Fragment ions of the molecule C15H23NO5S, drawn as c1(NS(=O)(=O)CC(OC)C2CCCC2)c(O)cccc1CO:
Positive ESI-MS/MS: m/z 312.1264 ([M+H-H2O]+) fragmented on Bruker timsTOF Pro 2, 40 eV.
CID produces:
67.0549 = 15.0 <C5H7+>
77.0393 = 11.0 <C6H5+>
92.0500 = 13.4 <C6H6N+>
93.0575 = 10.5 <C6H7N+>
93.0704 = 17.1 <C7H9+>
94.0657 = 27.2 <C6H8N+>
95.0861 = 100.0 <C7H11+>
121.0529 = 16.5 <C7H7NO+>
122.0605 = 53.8 <C7H8NO+>
134.0604 = 17.7
146.0605 = 19.0
160.0764 = 12.1
172.0760 = 8.9
186.0917 = 11.0
188.1077 = 19.5
214.1230 = 9.9
Collision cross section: 167.6
